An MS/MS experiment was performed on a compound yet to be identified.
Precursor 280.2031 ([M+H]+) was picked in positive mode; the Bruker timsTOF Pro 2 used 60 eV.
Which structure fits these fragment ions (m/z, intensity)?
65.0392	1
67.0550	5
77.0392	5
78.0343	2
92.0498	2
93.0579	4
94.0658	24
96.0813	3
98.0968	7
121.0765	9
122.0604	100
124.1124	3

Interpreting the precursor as [M+H]+ gives M = 280.2031 - 1.0073, i.e. 279.1958 Da.
Note: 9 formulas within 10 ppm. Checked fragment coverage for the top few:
C15H25N3O2 +4.1 ppm, 100%
C10H26ClN7 +7.2 ppm, 65%
C10H23F2N7 -8.9 ppm, 74%
C15H25N3O2 was retained as the molecular formula: +4.1 ppm, RDBE 5, best fragment agreement.
Interpreting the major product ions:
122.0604 C7H8NO+, loss of C8H18N2O
121.0765 C7H9N2+, loss of C8H17NO2
98.0968 C6H12N+, loss of C9H14N2O2
94.0658 C6H8N+, loss of C9H18N2O2
93.0579 C6H7N+, loss of C9H19N2O2
77.0392 C6H5+, loss of C9H21N3O2
67.0550 C5H7+, loss of C10H19N3O2
ID: OCC(CN1CCCCC1)NC(=O)c1ccc(C)n1C  FORMULA: C15H25N3O2
